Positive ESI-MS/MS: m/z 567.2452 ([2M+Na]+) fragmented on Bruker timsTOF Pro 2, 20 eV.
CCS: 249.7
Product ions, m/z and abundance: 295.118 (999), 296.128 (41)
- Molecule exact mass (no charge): 272.1273
- Proposed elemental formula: C14H16N4O2
